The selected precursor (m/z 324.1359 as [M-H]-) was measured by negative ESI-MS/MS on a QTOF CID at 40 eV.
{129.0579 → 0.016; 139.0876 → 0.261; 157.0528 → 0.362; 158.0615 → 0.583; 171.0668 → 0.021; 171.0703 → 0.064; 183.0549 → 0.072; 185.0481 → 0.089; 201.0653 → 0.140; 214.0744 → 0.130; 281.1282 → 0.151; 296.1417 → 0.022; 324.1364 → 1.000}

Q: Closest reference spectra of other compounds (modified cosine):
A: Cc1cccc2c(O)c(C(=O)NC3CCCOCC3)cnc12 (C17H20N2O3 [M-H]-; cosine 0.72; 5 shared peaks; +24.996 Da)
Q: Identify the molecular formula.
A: C18H19N3O3
Q: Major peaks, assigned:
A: 281.1282 C17H17N2O2-, 214.0744 C12H10N2O2-, 201.0653 C11H9N2O2-, 185.0481 C11H7NO2-, 183.0549 C11H7N2O-, 158.0615 C10H8NO-, 157.0528 C10H7NO-, 139.0876 C7H11N2O-
Q: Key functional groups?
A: amide; lactam; benzene ring; pyridine; piperidine
Q: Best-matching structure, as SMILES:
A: Cc1cccc2c(O)c(C(=O)N3CCCC4C(=O)NCC43)cnc12
